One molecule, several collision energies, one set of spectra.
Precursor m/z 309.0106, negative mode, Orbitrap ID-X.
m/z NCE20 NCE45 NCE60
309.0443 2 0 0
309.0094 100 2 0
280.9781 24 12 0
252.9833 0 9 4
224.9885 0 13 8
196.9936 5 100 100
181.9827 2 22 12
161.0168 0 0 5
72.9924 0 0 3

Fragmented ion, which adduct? [M-H]-. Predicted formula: C13H11ClN2O3S. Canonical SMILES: Cc1ccc(Cl)c2sc(NC(=O)C3=COCCO3)nc12.
